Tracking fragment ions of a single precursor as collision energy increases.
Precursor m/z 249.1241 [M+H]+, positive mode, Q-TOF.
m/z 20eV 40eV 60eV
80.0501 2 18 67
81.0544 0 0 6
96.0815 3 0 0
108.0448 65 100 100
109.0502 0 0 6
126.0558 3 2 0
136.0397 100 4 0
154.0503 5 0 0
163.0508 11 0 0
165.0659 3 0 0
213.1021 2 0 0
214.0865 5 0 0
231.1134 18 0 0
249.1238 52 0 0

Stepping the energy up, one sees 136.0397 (C7H6NO2+) lose its lead to 108.0448 (C6H6NO+).
1. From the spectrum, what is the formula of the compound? C13H16N2O3
2. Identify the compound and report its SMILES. Cc1cc(O)nc(C(=O)N2CC(O)(C3CC3)C2)c1
